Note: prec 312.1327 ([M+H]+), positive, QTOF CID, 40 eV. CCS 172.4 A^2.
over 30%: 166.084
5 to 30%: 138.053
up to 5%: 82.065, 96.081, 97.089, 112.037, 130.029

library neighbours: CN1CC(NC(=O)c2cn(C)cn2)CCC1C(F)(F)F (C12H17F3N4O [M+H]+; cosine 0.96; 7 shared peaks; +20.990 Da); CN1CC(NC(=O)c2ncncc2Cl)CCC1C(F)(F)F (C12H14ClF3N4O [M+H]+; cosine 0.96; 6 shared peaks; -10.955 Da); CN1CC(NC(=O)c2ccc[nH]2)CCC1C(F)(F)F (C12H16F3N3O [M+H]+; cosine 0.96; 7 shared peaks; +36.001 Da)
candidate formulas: C10H14FN9O2 (-0.1 ppm), C15H16F3N3O (+2.8 ppm), C14H18FN3O4 (-8.7 ppm); 35 CHNOPSFCl formulas within 10 ppm
formula: C15H16F3N3O
fragments: 166.084 C7H11F3N+, 138.053 C5H7F3N+
smiles: CN1CC(NC(=O)c2cccc(C#N)c2)CCC1C(F)(F)F
name: 3-cyano-N-[1-methyl-6-(trifluoromethyl)piperidin-3-yl]benzamide
